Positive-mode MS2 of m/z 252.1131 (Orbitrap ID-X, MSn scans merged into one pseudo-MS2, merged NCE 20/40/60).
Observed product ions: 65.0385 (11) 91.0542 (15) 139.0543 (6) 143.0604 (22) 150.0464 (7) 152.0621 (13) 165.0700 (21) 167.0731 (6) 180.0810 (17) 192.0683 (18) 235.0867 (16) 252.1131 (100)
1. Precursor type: [M+H]+
2. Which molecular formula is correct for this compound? C15H13N3O
3. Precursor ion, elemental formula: C15H14N3O+
4. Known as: 4-(Furan-2-yl)-6-(4-methylphenyl)pyrimidin-2-amine
5. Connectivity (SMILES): Cc1ccc(-c2cc(-c3ccco3)nc(N)n2)cc1
